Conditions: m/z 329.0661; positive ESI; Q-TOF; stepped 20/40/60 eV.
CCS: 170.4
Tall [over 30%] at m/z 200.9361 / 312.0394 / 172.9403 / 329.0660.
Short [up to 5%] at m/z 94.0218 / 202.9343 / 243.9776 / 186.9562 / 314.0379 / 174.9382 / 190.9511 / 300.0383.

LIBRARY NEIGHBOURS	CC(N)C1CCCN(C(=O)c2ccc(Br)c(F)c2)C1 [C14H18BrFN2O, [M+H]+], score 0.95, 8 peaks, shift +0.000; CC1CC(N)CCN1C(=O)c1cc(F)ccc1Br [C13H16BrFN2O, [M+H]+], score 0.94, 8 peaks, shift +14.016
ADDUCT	[M+H]+
FORMULA	C14H18BrFN2O
SMILES	CC(N)C1CCCN(C(=O)c2cc(F)cc(Br)c2)C1
